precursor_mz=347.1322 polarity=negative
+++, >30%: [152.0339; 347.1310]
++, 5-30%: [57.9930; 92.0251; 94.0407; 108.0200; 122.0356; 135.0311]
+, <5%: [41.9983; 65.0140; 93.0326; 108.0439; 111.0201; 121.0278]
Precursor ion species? [M-H]-
Enter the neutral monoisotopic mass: 348.1398
Candidate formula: C17H18F2N4O2
Which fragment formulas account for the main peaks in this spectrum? 152.0339 C5H4N4O2-, 135.0311 C5H3N4O-, 122.0356 C5H4N3O-, 121.0278 C5H3N3O-, 108.0200 C4H2N3O-, 94.0407 C4H4N3-, 92.0251 C4H2N3-, 57.9930 CNO2-
What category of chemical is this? Diazines / Pyrimidines and pyrimidine derivatives
SMILES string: O=C(NO)c1cnc(NC2(c3ccccc3)CCC(F)(F)CC2)nc1
Instrument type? Orbitrap ID-X
CE: stepped or merged NCE 20/30/45/60
